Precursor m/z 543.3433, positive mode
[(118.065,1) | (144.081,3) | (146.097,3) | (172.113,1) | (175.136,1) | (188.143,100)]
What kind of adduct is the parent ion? [2M+H]+. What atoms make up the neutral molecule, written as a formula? C16H21N3O. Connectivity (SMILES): N1(Cc2nnc(C)o2)CCCc2cc(C(C)C)ccc21. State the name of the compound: 1-[(5-methyl-1,3,4-oxadiazol-2-yl)methyl]-6-(propan-2-yl)-1,2,3,4-tetrahydroquinoline. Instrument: Bruker timsTOF Pro 2. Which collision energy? 60 eV. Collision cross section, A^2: 228.6.
